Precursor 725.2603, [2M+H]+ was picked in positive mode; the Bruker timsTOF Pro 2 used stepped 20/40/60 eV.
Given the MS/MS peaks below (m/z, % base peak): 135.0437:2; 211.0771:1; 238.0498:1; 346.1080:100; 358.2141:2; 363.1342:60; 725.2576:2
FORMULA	C21H18N2O4
GROUPS	amide, phenol, benzene ring
SMILES	c1cc(NC(=O)c2cc(O)ccc2C)ccc1Oc1cccc(C(N)=O)c1
